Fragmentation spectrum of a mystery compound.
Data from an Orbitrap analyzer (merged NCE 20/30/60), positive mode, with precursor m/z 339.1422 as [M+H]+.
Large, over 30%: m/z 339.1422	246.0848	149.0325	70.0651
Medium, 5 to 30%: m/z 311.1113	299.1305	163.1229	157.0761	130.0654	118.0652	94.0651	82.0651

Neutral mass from [M+H]+: 339.1422 - 1.0073 = 338.1349 Da.
Mass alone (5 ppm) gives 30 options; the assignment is C16H17F3N4O, error -1.5 ppm, RDBE 9.
Assigned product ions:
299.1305 C16H16FN4O+, loss of F2H2
246.0848 C10H11F3N3O+, loss of C6H7N
157.0761 C10H9N2+, loss of C6H9F3N2O
149.0325 C5H4F3N2+, loss of C11H14N2O
130.0654 C9H8N+, loss of C7H10F3N3O
118.0652 C8H8N+, loss of C8H10F3N3O
94.0651 C6H8N+, loss of C10H10F3N3O
82.0651 C5H8N+, loss of C11H10F3N3O
70.0651 C4H8N+, loss of C12H10F3N3O; pyrrolinium (proline/pyrrolidine immonium)
Annotated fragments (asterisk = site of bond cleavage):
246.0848 *C1CCN(C(=O)Cn2ccc(C(F)(F)F)n2)C1
149.0325 *Cn1ccc(C(F)(F)F)n1
94.0651 *Nc1ccccc1
70.0651 *C1CCN(*)C1
Structure: O=C(Cn1ccc(C(F)(F)F)n1)N1CCC(Nc2ccccc2)C1 (C16H17F3N4O).
